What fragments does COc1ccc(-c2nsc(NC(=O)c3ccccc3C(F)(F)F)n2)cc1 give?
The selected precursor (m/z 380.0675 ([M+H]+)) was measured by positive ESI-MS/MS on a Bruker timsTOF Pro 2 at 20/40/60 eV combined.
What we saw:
Strong, above 30% of base peak	145.026 [C7H4F3+] 173.022 [C8H4F3O+] 380.068 [C17H13F3N3O2S+]
Medium, 5-30%	133.053 207.003 360.062 [C17H12F2N3O2S+]
Weak, below 5%	340.056 [C17H11FN3O2S+]
Ion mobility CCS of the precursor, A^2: 181.9
